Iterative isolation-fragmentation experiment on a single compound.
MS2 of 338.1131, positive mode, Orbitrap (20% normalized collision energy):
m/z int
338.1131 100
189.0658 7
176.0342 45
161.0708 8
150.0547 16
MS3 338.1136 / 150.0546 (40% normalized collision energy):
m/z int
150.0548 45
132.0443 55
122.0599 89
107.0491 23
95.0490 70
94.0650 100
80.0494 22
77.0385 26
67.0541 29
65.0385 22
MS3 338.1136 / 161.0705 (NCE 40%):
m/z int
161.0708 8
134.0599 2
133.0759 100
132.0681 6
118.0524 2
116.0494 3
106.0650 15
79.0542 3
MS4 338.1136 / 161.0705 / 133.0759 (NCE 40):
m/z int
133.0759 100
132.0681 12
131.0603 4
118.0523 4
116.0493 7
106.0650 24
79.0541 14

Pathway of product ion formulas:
C18H16N3O4+, minus C10H8N2O2 gives C8H8NO2+
C18H16N3O4+, minus C9H7NO3 gives C9H9N2O+, minus CO gives C8H9N2+
The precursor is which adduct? [M+H]+. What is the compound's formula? C18H15N3O4. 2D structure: O=C1CCc2cc(NC(=O)c3ccc4c(c3)OCC(=O)N4)ccc2N1.
